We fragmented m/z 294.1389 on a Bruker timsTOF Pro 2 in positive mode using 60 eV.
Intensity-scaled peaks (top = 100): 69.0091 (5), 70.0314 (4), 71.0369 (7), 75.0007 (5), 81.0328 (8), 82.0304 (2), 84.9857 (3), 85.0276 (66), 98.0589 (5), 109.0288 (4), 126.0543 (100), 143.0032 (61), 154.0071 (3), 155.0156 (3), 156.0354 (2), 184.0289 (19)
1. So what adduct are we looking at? [M+H]+
2. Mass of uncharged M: 293.1310
3. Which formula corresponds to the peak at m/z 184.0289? C5H6N5OS+
4. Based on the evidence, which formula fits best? C13H19N5OS
5. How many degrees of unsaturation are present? 7
6. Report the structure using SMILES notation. Cc1nn2c(SCC3CCCCCC3)nnc2nc1O
7. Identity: 3-[(cycloheptylmethyl)sulfanyl]-6-methyl-[1,2,4]triazolo[4,3-b][1,2,4]triazin-7-ol
